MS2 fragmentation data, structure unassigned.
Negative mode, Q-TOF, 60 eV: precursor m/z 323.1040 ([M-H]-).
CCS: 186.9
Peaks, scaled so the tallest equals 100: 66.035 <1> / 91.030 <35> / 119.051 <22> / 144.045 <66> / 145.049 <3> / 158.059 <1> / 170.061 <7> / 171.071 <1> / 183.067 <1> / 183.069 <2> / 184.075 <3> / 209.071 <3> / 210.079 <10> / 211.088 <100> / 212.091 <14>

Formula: C18H16N2O4
Groups: carboxylic acid; amide; benzene ring; pyridine
Smiles: c1ccc(NC(=O)C2(C(=O)O)CC2)nc1-c1ccc2c(c1)CCO2
